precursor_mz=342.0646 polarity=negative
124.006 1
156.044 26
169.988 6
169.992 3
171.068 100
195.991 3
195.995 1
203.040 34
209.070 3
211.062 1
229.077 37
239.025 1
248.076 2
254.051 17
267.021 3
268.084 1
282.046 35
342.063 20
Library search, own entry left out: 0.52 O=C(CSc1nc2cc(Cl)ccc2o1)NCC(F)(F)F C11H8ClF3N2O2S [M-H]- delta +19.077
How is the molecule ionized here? [M-H]-
What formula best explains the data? C13H12F3N5OS
Major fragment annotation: 282.046 C13H8N5OS-; 203.040 C9H7N4S-; 171.068 C9H7N4-
Ring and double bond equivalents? 9
Resolved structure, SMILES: Cn1c2ccccc2n2c(SCC(=O)NCC(F)(F)F)nnc12
Instrument: Bruker timsTOF Pro 2
Collision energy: 20 eV
CCS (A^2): 170.7
